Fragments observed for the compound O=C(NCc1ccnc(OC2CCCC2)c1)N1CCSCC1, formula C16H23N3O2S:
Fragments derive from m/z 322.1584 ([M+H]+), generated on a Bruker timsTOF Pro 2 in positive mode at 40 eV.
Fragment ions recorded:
76.0229:20 80.0506:3 104.0536:100 108.0451:2 130.0330:9 133.0403:5 151.0508:61 254.0967:3
Ion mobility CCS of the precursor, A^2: 181.4
